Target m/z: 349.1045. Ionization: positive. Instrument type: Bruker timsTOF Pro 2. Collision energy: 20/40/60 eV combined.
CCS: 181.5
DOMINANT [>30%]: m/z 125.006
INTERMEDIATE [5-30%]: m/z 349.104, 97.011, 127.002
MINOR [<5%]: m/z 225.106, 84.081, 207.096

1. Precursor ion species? [M+H]+
2. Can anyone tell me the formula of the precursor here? C17H21N2O2S2+
3. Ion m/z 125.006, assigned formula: C6H5OS+
4. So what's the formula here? C17H20N2O2S2
5. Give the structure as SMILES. Cc1ccc(C(=O)NC2CCN(C(=O)Cc3cccs3)CC2)s1
6. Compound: 5-methyl-N-{1-[2-(thiophen-2-yl)acetyl]piperidin-4-yl}thiophene-2-carboxamide
